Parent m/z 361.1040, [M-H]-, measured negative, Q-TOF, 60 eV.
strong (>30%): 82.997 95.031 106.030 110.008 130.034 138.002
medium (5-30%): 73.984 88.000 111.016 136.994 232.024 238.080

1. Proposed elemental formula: C18H19FN2O3S
2. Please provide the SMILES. s1c(NC(=O)c2cccc(F)c2)cc(C)c1C(=O)N1CCOC(C)C1
3. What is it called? 3-fluoro-N-[4-methyl-5-(2-methylmorpholine-4-carbonyl)thiophen-2-yl]benzamide
